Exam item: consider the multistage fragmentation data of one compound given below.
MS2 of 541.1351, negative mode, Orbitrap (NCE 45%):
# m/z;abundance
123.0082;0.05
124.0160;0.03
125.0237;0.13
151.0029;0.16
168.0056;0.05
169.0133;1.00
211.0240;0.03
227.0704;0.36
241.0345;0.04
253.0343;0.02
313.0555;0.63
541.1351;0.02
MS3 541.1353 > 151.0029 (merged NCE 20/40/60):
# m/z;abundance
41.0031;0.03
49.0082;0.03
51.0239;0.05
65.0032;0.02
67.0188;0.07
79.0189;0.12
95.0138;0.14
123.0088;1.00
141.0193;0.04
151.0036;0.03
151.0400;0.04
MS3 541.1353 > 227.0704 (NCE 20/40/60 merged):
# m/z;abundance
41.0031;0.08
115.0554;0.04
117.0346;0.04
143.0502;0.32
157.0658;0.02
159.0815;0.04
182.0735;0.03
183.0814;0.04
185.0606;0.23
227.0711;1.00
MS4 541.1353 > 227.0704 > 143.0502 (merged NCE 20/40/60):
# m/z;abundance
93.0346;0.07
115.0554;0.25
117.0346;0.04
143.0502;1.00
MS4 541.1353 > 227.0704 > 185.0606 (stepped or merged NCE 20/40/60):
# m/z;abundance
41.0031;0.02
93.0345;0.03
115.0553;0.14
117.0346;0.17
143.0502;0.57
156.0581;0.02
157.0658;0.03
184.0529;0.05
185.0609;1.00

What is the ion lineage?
C27H25O12- -(C20H22O8)-> C7H3O4-
C27H25O12- -(C13H14O9)-> C14H11O3- -(C4H4O2)-> C10H7O-
C27H25O12- -(C13H14O9)-> C14H11O3- -(C2H2O)-> C12H9O2-
What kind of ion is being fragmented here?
[M-H]-
MolecularFormula:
C27H26O12
Which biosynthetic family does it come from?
Shikimates and Phenylpropanoids; Stilbenoids; Monomeric stilbenes
Inferred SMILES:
O=C(OCC1OC(Oc2ccc(C=Cc3cc(O)cc(O)c3)cc2)C(O)C(O)C1O)c1cc(O)c(O)c(O)c1
Identity:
Resveratrol 4'-(6-galloylglucoside)
